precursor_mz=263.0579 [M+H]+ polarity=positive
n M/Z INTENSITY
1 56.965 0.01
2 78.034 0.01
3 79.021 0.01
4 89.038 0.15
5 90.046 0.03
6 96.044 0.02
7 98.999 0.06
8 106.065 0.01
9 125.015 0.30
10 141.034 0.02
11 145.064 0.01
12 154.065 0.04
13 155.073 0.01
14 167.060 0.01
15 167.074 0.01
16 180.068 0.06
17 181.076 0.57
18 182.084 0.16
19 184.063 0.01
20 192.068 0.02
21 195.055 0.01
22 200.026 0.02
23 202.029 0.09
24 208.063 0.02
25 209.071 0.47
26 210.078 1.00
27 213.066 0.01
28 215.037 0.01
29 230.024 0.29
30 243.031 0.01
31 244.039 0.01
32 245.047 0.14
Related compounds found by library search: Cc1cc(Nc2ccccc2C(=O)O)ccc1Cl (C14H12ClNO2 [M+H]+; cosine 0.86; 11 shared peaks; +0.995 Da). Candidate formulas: C13H11ClN2O2 (-1.1 ppm), C7H12F2O8 (+2.3 ppm), C8H8F2N4O4 (-2.8 ppm), C6H8ClFN8O (+4.8 ppm); 19 CHNOPSFCl formulas within 5 ppm. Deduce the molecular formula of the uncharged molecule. C13H11ClN2O2. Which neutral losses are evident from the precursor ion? H2O (water) to 245.047. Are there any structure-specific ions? 125.015 = chlorobenzyl. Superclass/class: Pyridinecarboxylic acids and derivatives. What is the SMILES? Cc1c(Cl)cccc1Nc1ncccc1C(=O)O. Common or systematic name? Clonixin. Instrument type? Orbitrap ID-X. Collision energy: NCE 60.
